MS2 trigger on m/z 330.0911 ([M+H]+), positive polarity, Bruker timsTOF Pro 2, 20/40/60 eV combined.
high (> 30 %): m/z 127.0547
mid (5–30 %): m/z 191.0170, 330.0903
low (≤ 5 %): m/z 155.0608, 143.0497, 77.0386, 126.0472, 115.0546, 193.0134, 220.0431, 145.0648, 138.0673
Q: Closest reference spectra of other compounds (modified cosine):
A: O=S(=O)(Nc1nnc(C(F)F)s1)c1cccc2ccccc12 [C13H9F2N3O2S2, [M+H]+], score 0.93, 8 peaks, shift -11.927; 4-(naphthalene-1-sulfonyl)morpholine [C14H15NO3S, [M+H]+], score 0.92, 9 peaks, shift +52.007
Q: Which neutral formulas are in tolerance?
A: C16H15N3O3S (+1.2 ppm), C17H8FN7 (+4.0 ppm), C8H20ClN7OS2 (-6.4 ppm), C12H11N9OS (+9.4 ppm), C11H13F2N7OS (-9.8 ppm); 70 CHNOPSFCl formulas within 10 ppm
Q: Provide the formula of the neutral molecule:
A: C16H15N3O3S
Q: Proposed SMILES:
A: O=S(=O)(NCc1nc(C2CC2)no1)c1cccc2ccccc12
Q: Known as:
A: N-[(3-cyclopropyl-1,2,4-oxadiazol-5-yl)methyl]naphthalene-1-sulfonamide
